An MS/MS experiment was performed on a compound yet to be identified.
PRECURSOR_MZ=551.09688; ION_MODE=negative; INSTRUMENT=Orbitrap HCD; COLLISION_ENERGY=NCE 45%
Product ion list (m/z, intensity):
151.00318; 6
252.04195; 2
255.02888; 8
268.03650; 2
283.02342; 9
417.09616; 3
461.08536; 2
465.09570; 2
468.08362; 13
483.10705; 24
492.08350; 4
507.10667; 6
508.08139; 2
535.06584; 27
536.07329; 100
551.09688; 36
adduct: [M-H]-
formula: C31H20O10
groups: phenol; methoxy; benzene ring
name: 4'-O-Methylochnaflavone
smiles: COc1ccc(-c2cc(=O)c3c(O)cc(O)cc3o2)cc1Oc1ccc(-c2cc(=O)c3c(O)cc(O)cc3o2)cc1
